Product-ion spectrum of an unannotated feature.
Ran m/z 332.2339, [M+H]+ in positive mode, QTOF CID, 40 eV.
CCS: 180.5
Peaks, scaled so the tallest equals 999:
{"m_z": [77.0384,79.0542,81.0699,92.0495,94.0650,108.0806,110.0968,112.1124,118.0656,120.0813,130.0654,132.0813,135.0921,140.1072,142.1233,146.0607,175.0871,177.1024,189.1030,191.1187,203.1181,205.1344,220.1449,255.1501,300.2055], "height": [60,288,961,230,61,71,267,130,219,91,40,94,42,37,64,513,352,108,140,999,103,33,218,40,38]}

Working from [M+H]+: M = 332.2339 - 1.0073 = 331.2266 Da.
The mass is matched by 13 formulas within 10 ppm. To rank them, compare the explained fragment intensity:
C19H29N3O2 +2.0 ppm, 96%
C14H30ClN7 +4.5 ppm, 76%
C12H26FN9O +6.6 ppm, 46%
best_formula=C19H29N3O2 ppm_error=+2.0 rdbe=7
Product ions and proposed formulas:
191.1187 C11H15N2O+, loss of C8H15NO
175.0871 C10H11N2O+, loss of C9H19NO
146.0607 C9H8NO+, loss of C10H22N2O
81.0699 C6H9+, loss of C13H21N3O2
79.0542 C6H7+, loss of C13H23N3O2
Structural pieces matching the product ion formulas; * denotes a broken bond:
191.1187 *C1CC(=O)N(CC)C1c1cccnc1
81.0699 *C1CCC(*)CC1
79.0542 *C1CCC(*)CC1
Taken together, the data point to CCN1C(=O)CC(CNC2CCC(OC)CC2)C1c1cccnc1 (C19H29N3O2).
